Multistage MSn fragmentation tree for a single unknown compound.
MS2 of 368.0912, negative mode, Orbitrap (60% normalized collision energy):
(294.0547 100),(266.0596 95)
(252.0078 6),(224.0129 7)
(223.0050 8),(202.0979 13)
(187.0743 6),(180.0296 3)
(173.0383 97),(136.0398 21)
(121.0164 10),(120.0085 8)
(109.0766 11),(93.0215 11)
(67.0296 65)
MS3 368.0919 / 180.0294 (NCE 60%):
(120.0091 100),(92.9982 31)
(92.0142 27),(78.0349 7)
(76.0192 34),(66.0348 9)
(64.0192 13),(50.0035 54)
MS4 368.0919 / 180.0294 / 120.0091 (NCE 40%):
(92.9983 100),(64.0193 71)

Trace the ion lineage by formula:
C15H18N3O6S-, minus C7H12N2O2S gives C8H6NO4-, minus C2H4O2 gives C6H2NO2-
- What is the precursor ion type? [M-H]-
- Identify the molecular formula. C15H19N3O6S
- Structure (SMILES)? COc1cc(C(=O)O)cc(NS(=O)(=O)c2cnn(C(C)C)c2)c1OC
